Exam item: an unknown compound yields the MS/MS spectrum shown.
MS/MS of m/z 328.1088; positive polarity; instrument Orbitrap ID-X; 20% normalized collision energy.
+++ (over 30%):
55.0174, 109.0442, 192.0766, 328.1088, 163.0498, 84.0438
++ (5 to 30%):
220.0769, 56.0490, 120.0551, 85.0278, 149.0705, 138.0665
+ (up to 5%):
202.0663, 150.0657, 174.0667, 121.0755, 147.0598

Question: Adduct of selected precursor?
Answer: [M+H]+
Question: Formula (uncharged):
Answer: C17H14FN3O3
Question: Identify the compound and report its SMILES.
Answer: O=C(Cc1ccc(F)cc1)N1CC(c2nc(-c3ccco3)no2)C1
